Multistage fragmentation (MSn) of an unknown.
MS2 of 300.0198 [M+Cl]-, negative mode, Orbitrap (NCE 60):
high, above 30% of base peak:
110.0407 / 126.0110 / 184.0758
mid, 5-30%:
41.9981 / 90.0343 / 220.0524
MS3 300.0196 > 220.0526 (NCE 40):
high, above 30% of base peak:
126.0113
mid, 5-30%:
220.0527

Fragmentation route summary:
C13H12Cl2NO3- -(CHClO2)-> C12H11ClNO-
Question: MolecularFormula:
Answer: C13H12ClNO3
Question: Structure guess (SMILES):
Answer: O=C(O)c1ccc(NC(=O)C2CC=CC2)cc1Cl
